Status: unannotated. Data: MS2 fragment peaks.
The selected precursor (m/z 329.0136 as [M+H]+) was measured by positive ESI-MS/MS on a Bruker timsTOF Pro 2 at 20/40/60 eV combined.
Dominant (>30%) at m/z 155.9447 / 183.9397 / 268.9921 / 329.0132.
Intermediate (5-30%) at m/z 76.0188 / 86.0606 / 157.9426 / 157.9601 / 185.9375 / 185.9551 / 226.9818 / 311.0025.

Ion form [M+H]+; neutral M computed as 329.0136 - 1.0073 = 328.0063.
Allowing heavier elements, C12H13BrN2O4 fits at +1.4 ppm (RDBE 7).
Subformula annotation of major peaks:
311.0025 C12H12BrN2O3+, loss of water (H2O)
268.9921 C10H10BrN2O2+, loss of acetic acid (C2H4O2)
185.9551 C6H5BrNO+, loss of C6H9NO3
183.9397 C6H3BrNO+, loss of C6H11NO3
157.9601 C5H5BrN+, loss of C7H9NO4
155.9447 C5H3BrN+, loss of C7H11NO4
86.0606 C4H8NO+, loss of C8H6BrNO3
Which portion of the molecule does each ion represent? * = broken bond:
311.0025 *C(=O)CC1COCCN1C(=O)c1cncc(Br)c1
268.9921 *C1COCCN1C(=O)c1cncc(Br)c1
185.9551 *C(=O)c1cncc(Br)c1
183.9397 *C(=O)c1cncc(Br)c1
Spectrum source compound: O=C(O)CC1COCCN1C(=O)c1cncc(Br)c1, C12H13BrN2O4.
